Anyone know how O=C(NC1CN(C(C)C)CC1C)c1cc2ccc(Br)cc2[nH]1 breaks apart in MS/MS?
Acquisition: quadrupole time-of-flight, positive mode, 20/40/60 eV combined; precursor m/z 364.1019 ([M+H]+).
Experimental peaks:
84.0811 11 C5H10N+
101.1075 3 C5H13N2+
126.1283 5 C8H16N+
143.1548 9 C8H19N2+
166.9498 13
169.1343 3 C9H17N2O+
193.9606 13 C8H5BrN+
221.9554 38 C9H5BrNO+
364.1022 100 C17H23BrN3O+
Ion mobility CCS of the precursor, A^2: 185.9
